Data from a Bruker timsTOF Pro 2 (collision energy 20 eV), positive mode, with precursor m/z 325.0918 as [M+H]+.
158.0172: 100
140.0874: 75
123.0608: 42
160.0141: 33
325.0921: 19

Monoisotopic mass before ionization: 324.0841. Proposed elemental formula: C16H15ClF2N2O. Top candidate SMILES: O=C(CNc1ccc(Cl)cc1F)NCCc1ccc(F)cc1. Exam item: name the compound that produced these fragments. 2-[(4-chloro-2-fluorophenyl)amino]-N-[2-(4-fluorophenyl)ethyl]acetamide.
